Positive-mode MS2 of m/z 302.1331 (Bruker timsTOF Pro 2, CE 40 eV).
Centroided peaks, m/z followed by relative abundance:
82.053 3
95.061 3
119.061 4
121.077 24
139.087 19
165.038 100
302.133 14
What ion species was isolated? [M+H]+
Candidate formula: C16H19N3OS
Can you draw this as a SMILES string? C1CCCc2cc(C(=O)NC3CCc4nccn4C3)sc21
Identify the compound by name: N-{5H,6H,7H,8H-imidazo[1,2-a]pyridin-6-yl}-4,5,6,7-tetrahydro-1-benzothiophene-2-carboxamide
